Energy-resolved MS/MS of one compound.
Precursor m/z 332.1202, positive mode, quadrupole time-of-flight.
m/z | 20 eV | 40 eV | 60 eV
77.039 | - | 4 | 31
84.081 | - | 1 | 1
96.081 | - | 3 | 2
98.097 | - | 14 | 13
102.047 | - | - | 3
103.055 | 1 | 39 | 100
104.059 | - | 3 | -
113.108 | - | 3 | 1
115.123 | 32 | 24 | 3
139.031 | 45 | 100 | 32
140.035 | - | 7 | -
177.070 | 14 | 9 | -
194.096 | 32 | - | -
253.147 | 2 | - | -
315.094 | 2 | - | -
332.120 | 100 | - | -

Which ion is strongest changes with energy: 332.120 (C14H23ClN3O2S+) at the low end, 103.055 (C8H7+) at the high end.
adduct: [M+H]+
formula: C14H22ClN3O2S
smiles: CC(c1ccccc1Cl)N1CCCC(CNS(N)(=O)=O)C1
